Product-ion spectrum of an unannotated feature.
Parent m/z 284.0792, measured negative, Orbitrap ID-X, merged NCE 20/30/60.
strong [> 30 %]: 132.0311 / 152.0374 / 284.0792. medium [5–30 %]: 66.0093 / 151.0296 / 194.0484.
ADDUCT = [M-H]-
FORMULA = C10H12FN5O4
GROUPS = alcohol, imidazole, pyrimidine, aryl fluoride
SMILES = Nc1nc(F)nc2c1ncn2C1OC(CO)C(O)C1O
NAME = Fludarabine
